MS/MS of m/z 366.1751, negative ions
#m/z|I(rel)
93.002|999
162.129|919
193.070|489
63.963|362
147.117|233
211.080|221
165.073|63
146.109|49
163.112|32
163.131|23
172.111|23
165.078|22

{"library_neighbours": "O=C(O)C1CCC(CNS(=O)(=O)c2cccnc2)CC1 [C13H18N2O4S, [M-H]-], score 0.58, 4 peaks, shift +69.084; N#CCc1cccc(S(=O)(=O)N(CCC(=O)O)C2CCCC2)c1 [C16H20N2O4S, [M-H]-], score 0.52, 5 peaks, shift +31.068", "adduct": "[M-H]-", "candidate_formulas": "C9H25ClF3N9O (+0.3 ppm), C19H29NO4S (+1.8 ppm), C11H25N7O7 (+2.3 ppm), C14H27F2N5O2S (-8.1 ppm), C15H31FN3O2PS (-9.5 ppm); 48 CHNOPSFCl formulas within 10 ppm", "formula": "C19H29NO4S", "fragments": "211.080 C11H15O2S-, 193.070 C11H13OS-, 147.117 C11H15-, 93.002 C2H5O2S-, 63.963 O2S-", "smiles": "C1CCC(CNC(=O)C(C)S(=O)(=O)c2cc(C(C)(C)C)ccc2C)O1", "name": "2-(5-tert-butyl-2-methylbenzenesulfonyl)-N-[(oxolan-2-yl)methyl]propanamide", "instrument": "Bruker timsTOF Pro 2", "collision_energy": "60 eV", "ccs": "190.2"}
